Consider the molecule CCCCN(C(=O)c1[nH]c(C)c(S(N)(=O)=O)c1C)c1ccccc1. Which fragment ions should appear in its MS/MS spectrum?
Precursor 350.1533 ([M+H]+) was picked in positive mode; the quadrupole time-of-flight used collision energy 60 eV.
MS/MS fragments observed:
[77.040,36]
[92.051,21]
[93.057,13]
[94.066,100]
[106.066,35]
[108.045,13]
[120.045,10]
[136.040,49]
[148.113,23]
[150.128,39]
[184.007,36]
[201.034,15]
